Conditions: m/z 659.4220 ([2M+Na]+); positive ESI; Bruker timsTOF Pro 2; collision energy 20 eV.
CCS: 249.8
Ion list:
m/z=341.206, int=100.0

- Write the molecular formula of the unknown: C16H26N6O
- Annotate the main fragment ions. 341.206 C16H26N6NaO+
